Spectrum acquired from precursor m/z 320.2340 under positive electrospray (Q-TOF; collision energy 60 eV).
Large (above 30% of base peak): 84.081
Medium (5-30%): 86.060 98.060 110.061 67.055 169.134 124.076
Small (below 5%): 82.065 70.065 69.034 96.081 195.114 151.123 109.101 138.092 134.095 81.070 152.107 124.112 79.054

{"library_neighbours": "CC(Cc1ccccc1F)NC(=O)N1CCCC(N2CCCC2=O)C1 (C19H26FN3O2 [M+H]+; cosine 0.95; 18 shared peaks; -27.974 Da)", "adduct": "[M+H]+", "candidate_formulas": "C18H29N3O2 (+2.3 ppm), C17H34ClNO2 (-3.4 ppm), C15H33N3O2S (-8.2 ppm), C13H27F2N7 (-9.0 ppm), C16H28F3N3 (+10.0 ppm); 10 CHNOPSFCl formulas within 10 ppm", "formula": "C18H29N3O2", "fragments": "169.134 C9H17N2O+, 124.076 C7H10NO+, 110.061 C6H8NO+, 98.060 C5H8NO+, 86.060 C4H8NO+, 84.081 C5H10N+, 82.065 C5H8N+, 67.055 C5H7+", "smiles": "O=C(NCC1CC2CCC1C2)N1CCCC(N2CCCC2=O)C1"}
